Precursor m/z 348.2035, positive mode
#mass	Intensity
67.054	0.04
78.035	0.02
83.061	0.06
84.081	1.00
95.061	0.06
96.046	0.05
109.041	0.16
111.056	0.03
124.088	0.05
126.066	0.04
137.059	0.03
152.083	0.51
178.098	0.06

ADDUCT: [M+H]+
FORMULA: C17H25N5O3
RDBE: 8
SMILES: COc1ccnc(N2CCN(C(=O)C(C)(NC(C)=O)C3CC3)CC2)n1
INSTRUMENT: Bruker timsTOF Pro 2
COLLISION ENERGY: 60 eV
CCS: 176.1
